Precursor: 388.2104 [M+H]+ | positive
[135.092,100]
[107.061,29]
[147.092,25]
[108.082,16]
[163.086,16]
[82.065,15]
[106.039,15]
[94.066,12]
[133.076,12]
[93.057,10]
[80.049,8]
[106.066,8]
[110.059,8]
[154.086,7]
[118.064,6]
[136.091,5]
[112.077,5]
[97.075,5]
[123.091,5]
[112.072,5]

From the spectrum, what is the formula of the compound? C18H25N7O3
Predicted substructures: amide; lactam; methoxy; pyrazole
Give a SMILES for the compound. COCCN1C(=O)CC(CNc2cncc(C(N)=O)n2)C1c1cnn(C)c1C
Instrument: Bruker timsTOF Pro 2
CE: 60 eV
CCS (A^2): 188.2
